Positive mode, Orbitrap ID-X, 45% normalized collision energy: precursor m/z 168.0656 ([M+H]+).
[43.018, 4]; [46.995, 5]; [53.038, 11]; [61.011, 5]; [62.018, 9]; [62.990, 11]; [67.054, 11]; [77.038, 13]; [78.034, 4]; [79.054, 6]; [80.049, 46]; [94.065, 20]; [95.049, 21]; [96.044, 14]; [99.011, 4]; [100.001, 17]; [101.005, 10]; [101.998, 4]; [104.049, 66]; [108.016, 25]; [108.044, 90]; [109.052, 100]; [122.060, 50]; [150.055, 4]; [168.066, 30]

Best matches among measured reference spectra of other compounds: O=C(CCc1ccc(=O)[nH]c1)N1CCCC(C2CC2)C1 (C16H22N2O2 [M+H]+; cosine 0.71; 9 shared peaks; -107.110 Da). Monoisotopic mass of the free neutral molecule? 167.0582. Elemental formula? C8H9NO3. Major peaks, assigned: 122.060 C7H8NO+, 109.052 C6H7NO+, 108.044 C6H6NO+, 104.049 C7H6N+, 96.044 C5H6NO+, 94.065 C6H8N+, 80.049 C5H6N+, 43.018 C2H3O+. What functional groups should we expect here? carboxylic acid, pyridine. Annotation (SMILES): O=C(O)CCc1ccc(=O)[nH]c1.
